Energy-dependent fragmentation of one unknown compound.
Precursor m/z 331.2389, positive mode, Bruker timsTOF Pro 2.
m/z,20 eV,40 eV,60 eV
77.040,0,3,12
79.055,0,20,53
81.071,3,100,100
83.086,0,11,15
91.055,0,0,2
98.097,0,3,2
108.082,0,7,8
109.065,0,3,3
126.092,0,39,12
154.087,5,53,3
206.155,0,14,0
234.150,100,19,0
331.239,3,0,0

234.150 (C14H20NO2+) is most intense at low collision energy but is overtaken by 81.071 (C6H9+) at high collision energy.
Ionization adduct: [M+H]+
Determine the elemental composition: C20H30N2O2
Compound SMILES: O=C(NC1CC=CCC1)C1CCCCC1C(=O)NC1CC=CCC1
